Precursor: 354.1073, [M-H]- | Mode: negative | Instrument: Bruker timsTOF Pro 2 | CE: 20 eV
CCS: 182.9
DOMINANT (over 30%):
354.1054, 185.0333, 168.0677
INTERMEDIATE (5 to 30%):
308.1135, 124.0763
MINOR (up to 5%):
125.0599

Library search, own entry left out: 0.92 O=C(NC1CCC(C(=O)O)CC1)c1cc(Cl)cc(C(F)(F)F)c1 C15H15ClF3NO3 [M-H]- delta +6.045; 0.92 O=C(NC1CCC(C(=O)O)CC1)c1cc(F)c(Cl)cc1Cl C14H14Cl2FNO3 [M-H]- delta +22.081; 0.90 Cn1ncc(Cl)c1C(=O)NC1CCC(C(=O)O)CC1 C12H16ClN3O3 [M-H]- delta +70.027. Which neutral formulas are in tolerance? C16H16F3N3O3 (+0.6 ppm), C21H22ClNS (-4.4 ppm), C15H21ClF3NO3 (-4.6 ppm); 87 CHNOPSFCl formulas within 10 ppm. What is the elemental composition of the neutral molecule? C16H16F3N3O3. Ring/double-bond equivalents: 9. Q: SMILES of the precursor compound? O=C(NC1CCC(C(=O)O)CC1)c1c(C(F)(F)F)nc2ccccn12.
